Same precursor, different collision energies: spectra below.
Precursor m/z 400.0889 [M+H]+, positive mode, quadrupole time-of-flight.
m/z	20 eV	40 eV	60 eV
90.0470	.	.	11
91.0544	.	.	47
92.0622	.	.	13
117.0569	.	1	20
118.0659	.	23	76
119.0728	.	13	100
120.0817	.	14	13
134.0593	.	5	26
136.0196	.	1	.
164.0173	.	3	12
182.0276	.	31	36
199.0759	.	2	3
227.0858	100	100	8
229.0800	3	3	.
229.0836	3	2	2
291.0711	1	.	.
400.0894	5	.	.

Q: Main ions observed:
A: 134.0593 C8H8NO+; 119.0728 C8H9N+; 117.0569 C8H7N+; 91.0544 C7H7+
Q: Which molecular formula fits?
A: C17H19ClFN3O3S
Q: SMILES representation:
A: Cc1ccc(NCC(=O)Nc2ccc(Cl)cc2F)cc1S(=O)(=O)N(C)C
